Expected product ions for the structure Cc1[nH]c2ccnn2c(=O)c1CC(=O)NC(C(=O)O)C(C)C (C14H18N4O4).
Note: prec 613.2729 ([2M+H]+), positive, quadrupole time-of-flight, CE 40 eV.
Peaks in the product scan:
- BIG PEAKS (30-100%): 190.0618 [C9H8N3O2+]
- MID-SIZE PEAKS (5-30%): 162.0667 [C8H8N3O+], 261.1351 [C13H17N4O2+]
- SMALL PEAKS (0-5%): 118.0870 [C5H12NO2+]
